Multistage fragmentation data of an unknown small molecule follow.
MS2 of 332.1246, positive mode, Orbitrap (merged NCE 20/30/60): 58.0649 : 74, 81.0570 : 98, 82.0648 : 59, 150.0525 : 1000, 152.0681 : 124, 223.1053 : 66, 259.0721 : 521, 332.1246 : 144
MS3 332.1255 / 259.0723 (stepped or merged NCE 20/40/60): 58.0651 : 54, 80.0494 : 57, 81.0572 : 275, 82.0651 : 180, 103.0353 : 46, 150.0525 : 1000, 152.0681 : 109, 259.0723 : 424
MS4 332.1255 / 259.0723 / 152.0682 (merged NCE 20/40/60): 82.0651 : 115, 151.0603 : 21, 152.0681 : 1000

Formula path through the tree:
C11H21F3N3O3S+, minus C3H7NO gives C8H14F3N2O2S+, minus C2H5NO2S gives C6H9F3N+
Q: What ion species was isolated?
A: [M+H]+
Q: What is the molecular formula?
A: C11H20F3N3O3S
Q: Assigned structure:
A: CCNC(=O)CN1CC(C(F)(F)F)C(S(=O)(=O)N(C)C)C1
